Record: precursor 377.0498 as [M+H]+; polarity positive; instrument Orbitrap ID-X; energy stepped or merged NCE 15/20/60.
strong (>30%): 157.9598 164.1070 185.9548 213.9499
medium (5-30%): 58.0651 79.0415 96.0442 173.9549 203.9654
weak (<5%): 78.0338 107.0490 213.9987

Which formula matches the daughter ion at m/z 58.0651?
C3H8N+
MolecularFormula:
C17H17BrN2O3
Report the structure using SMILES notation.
O=c1ccc(Br)cn1CC(=O)N1Cc2ccccc2OC(C)C1
